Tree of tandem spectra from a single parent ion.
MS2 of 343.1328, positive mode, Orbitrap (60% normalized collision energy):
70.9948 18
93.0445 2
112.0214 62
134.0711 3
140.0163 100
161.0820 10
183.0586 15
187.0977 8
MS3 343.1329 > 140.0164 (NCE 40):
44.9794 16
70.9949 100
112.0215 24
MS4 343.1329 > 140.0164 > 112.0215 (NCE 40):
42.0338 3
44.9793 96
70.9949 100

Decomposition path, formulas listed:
C16H19N6OS+ -(C10H13N5)-> C6H6NOS+ -(CO)-> C5H6NS+
1. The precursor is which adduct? [M+H]+
2. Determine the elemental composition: C16H18N6OS
3. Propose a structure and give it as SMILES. Cc1nc(C)c(C(=O)NCCNc2cc(-n3cccc3)ncn2)s1
